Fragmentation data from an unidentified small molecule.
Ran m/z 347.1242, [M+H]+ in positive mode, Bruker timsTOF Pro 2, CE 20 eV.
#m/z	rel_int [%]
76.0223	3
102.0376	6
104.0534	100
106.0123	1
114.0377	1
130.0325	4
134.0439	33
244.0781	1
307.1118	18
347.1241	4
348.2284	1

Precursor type [M+H]+; M(neutral) = 347.1242 - 1.0073 = 346.1169 Da.
90 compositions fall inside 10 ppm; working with C15H20F2N2O3S (+1.9 ppm; RDBE 6).
With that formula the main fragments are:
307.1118 C15H19N2O3S+, loss of F2H2
130.0325 C5H8NOS+, loss of C10H13F2NO2
104.0534 C4H10NS+, loss of C11H11F2NO3
102.0376 C4H8NS+, loss of C11H13F2NO3
76.0223 C2H6NS+, loss of C13H15F2NO3
Result: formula C15H20F2N2O3S, SMILES COc1ccc(CCNC(=O)N2CCSCC2)cc1OC(F)F
